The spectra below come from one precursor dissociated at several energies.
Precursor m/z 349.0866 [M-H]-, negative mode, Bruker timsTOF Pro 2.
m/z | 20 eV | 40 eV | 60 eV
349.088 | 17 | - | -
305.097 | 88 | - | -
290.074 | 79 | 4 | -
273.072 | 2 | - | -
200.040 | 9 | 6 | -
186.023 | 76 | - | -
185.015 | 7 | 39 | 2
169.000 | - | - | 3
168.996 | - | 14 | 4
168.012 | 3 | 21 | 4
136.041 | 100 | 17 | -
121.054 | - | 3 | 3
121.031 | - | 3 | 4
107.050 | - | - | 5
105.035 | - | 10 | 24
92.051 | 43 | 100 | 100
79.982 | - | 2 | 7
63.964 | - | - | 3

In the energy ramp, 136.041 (C7H6NO2-) starts as the base peak and 92.051 (C6H6N-) ends as it.
{"fragments": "305.097 C15H17N2O3S-; 290.074 C14H14N2O3S-; 186.023 C7H8NO3S-; 185.015 C7H7NO3S-; 168.996 C7H5O3S-; 168.012 C7H6NO2S-; 136.041 C7H6NO2-; 105.035 C7H5O-", "formula": "C16H18N2O5S", "smiles": "COc1ccc(C)cc1S(=O)(=O)NCCc1cccc(C(=O)O)n1"}
